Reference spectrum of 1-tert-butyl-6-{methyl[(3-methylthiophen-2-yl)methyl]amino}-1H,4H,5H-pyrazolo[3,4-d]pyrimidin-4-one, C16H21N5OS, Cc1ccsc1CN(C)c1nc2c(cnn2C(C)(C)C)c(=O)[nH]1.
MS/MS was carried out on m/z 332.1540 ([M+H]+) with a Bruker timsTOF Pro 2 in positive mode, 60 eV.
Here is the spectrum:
strong (>30%): 111.027 [C6H7S+]
medium (5-30%): 77.039 110.036 122.035 135.031 [C5H3N4O+] 149.046 [C6H5N4O+]
weak (<5%): 67.055 78.047 166.073 [C6H8N5O+]
Collision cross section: 179.9
